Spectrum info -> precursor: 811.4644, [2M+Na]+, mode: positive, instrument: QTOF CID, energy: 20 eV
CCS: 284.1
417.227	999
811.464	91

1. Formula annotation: C23H30N4O2
2. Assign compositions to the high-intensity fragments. 417.227 C23H30N4NaO2+
